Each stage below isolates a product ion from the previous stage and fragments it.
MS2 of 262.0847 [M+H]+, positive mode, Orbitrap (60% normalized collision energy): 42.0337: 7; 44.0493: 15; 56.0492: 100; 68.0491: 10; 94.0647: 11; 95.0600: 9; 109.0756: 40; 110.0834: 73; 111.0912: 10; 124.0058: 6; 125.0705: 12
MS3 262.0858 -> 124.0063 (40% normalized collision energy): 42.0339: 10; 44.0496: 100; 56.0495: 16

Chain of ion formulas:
C9H16N3O4S+ -(C7H10N2O)-> C2H6NO3S+
Formula: C9H15N3O4S
Smiles: Cc1nn(C)c(C)c1S(=O)(=O)N(C)CC(=O)O
